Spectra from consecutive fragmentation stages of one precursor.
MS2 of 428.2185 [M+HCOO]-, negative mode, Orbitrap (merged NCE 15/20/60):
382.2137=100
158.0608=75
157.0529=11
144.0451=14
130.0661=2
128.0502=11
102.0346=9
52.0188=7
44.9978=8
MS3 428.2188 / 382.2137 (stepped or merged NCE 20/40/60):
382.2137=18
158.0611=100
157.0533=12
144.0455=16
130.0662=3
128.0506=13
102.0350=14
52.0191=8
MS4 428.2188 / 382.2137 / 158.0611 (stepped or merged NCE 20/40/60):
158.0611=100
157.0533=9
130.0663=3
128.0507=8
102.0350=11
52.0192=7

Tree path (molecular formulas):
C23H30N3O5-, minus CH2O2 gives C22H28N3O3-, minus C12H20N2O2 gives C10H8NO-
Which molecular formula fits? C22H29N3O3. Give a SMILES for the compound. O=C(Cn1ccc(=O)c2ccccc21)NCC1(N2CCOCC2)CCCCC1.
